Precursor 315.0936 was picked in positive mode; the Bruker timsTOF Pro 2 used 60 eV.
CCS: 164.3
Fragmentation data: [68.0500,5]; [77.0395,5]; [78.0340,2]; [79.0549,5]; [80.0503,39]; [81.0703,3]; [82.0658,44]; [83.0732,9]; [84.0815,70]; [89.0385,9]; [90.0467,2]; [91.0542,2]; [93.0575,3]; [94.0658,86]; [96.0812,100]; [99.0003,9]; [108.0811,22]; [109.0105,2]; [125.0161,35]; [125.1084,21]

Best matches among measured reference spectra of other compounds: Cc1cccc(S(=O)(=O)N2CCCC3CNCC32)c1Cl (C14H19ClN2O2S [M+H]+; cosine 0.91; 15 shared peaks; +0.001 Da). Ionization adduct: [M+H]+. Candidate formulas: C12H13ClF2N6 (+1.6 ppm), C14H19ClN2O2S (+2.4 ppm), C12H18N4O2S2 (-2.5 ppm), C12H10N8O3 (-4.0 ppm); 65 CHNOPSFCl formulas within 10 ppm. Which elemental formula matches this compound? C14H19ClN2O2S. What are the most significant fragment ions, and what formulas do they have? 96.0812 C6H10N+; 94.0658 C6H8N+; 84.0815 C5H10N+. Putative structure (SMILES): Cc1cccc(Cl)c1S(=O)(=O)N1CCCC2CNCC21.
